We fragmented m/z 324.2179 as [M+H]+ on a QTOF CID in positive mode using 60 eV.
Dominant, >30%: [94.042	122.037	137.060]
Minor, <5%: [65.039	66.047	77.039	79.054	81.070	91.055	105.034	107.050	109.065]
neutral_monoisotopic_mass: 323.2097
What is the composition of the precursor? C18H30NO4+
MS2 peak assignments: 137.060 C8H9O2+; 122.037 C7H6O2+; 94.042 C6H6O+; 77.039 C6H5+; 66.047 C5H6+
Ion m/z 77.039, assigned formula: C6H5+
Loss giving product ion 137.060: C10H21NO2
Are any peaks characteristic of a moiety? 107.050 = hydroxybenzyl; 91.055 = benzyl/tropylium; 77.039 = phenyl
Candidate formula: C18H29NO4
What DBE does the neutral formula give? 5
What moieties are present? methoxy; tertiary amine; benzene ring; pyrrolidine
Structure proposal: COCC1CC(OC)CN1Cc1ccc(OC(C)C)c(OC)c1
